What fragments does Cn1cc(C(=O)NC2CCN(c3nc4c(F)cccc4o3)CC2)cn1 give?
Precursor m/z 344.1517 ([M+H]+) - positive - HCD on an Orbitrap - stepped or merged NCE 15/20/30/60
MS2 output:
109.0394   999 = C5H5N2O+
165.0459   75 = C8H6FN2O+
219.0927   34 = C12H12FN2O+
344.1516   432 = C17H19FN5O2+
